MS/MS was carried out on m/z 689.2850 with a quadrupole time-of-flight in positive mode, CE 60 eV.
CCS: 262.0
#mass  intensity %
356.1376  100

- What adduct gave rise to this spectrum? [2M+Na]+
- Monoisotopic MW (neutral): 333.1477
- Formula: C20H19N3O2
- Write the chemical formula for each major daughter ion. 356.1376 C20H19N3NaO2+
